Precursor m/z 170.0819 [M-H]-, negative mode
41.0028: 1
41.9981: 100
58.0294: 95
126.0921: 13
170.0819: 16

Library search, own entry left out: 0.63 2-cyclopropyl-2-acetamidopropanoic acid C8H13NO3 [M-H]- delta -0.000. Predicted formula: C8H13NO3. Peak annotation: 126.0921 C7H12NO-, 58.0294 C2H4NO-, 41.9981 CNO-. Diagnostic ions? 41.9981 = cyanate. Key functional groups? carboxylic acid; lactam. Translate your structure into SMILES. O=C(O)CC1CCCCC(=O)N1. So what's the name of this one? 2-(7-oxoazepan-2-yl)acetic acid. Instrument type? Orbitrap ID-X. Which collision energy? 30% (normalized).
